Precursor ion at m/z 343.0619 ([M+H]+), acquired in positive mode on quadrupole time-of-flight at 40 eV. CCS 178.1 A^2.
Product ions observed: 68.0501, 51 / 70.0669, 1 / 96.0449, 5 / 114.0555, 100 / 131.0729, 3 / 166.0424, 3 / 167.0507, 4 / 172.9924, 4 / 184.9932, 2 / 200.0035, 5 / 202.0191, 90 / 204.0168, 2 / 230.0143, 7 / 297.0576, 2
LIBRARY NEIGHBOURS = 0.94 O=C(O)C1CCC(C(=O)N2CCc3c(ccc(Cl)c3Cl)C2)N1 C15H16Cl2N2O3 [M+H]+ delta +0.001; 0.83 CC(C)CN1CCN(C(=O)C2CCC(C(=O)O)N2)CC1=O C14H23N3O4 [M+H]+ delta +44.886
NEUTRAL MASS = 342.0538
CANDIDATE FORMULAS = C15H12F2O7 (-1.4 ppm), C15H16Cl2N2O3 (+2.4 ppm), C19H12F2O2S (+5.9 ppm); 126 CHNOPSFCl formulas within 10 ppm
FORMULA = C15H16Cl2N2O3
PRECURSOR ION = C15H17Cl2N2O3+
GROUPS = carboxylic acid; amide; secondary amine; benzene ring; pyrrolidine; aryl chloride
SMILES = O=C(O)C1CCC(C(=O)N2CCc3ccc(Cl)c(Cl)c3C2)N1
NAME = (2S,5R)-5-(7,8-dichloro-1,2,3,4-tetrahydroisoquinoline-2-carbonyl)pyrrolidine-2-carboxylic acid
